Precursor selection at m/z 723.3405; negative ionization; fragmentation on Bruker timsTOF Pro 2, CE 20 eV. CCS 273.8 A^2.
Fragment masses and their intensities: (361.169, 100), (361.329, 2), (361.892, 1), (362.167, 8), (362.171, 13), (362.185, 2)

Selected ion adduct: [2M-H]-. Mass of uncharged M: 362.1743. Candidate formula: C21H22N4O2.
